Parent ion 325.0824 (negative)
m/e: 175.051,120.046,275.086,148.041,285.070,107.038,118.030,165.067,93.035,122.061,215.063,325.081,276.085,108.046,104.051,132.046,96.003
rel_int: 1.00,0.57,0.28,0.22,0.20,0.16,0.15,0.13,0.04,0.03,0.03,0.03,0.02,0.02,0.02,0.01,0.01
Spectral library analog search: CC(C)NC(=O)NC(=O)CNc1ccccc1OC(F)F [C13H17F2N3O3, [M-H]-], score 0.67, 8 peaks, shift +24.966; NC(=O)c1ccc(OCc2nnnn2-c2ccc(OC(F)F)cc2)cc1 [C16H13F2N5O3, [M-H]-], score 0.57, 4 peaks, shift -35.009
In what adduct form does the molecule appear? [M-H]-
What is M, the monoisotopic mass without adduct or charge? 326.0901
Formula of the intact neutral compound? C15H16F2N2O2S
Assign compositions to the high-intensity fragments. 275.086 C14H15N2O2S-, 175.051 C9H7N2O2-, 120.046 C7H6NO-
Structure, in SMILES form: c1ccc(NCC(=O)NCCc2cccs2)c(OC(F)F)c1
Instrument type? Bruker timsTOF Pro 2
Collision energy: 20/40/60 eV combined
CCS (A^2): 173.0
